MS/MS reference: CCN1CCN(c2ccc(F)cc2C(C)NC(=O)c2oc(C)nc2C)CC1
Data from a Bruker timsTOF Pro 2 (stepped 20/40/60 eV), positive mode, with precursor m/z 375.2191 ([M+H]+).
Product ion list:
68.050	3	C4H6N+
84.081	47	C5H10N+
96.045	10	C5H6NO+
124.040	22	C6H6NO2+
135.048	4	C8H6FN+
136.056	9	C8H7FN+
148.056	9	C9H7FN+
149.062	9
150.072	11	C9H9FN+
162.072	13	C10H9FN+
163.079	10	C10H10FN+
164.087	7	C10H11FN+
167.082	9	C8H11N2O2+
178.103	36	C11H13FN+
191.098	3	C11H12FN2+
205.114	3	C12H14FN2+
206.122	26	C12H15FN2+
209.145	10	C12H18FN2+
235.161	56	C14H20FN2+
375.220	100	C20H28FN4O2+
CCS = 189.9
